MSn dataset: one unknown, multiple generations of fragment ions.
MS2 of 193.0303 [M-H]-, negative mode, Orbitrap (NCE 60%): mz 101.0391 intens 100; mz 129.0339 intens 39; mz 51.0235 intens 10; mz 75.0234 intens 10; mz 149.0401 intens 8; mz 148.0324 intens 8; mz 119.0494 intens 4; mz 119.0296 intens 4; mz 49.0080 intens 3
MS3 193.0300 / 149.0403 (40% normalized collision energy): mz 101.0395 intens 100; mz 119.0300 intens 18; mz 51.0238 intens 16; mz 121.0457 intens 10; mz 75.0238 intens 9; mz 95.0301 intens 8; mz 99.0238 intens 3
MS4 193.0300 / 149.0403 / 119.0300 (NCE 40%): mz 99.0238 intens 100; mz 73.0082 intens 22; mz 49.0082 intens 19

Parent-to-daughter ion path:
C10H6FO3-, minus CO2 gives C9H6FO-, minus CH2O gives C8H4F-
Q: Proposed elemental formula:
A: C10H7FO3
Q: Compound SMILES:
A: c1oc2cc(F)ccc2c1CC(=O)O
Q: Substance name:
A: 2-(6-fluoro-1-benzofuran-3-yl)acetic acid
